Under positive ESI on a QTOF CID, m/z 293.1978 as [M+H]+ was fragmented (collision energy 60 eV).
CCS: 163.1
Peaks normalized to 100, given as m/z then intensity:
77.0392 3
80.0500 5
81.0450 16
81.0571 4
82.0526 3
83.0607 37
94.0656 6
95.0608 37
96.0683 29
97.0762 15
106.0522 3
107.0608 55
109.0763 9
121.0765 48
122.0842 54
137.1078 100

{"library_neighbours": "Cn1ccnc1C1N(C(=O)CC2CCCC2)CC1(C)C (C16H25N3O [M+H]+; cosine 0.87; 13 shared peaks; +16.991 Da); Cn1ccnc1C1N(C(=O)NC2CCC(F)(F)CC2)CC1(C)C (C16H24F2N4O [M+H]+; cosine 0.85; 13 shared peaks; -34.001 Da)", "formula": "C15H24N4O2", "rdbe": "6", "groups": "amide, lactam, imidazole", "smiles": "CC(C)C(NC(=O)C1CCN(C)C(=O)C1)c1nccn1C"}
